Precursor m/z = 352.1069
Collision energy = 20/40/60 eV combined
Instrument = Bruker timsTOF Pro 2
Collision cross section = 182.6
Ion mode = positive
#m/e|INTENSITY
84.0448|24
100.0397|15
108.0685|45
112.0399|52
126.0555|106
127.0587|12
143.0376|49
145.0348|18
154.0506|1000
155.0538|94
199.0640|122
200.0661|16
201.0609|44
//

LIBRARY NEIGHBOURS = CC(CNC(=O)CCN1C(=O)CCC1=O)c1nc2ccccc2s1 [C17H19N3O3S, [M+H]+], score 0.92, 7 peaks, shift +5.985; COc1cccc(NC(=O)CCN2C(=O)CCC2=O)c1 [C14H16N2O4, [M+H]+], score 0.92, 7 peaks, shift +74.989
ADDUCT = [M+H]+
NEUTRAL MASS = 351.0986
FORMULA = C16H18ClN3O4
FRAGMENTS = 199.0640 C9H12ClN2O+; 154.0506 C7H8NO3+; 143.0376 C6H8ClN2+; 126.0555 C6H8NO2+; 112.0399 C5H6NO2+
SMILES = CCC(=O)Nc1ccc(Cl)c(NC(=O)CCN2C(=O)CCC2=O)c1
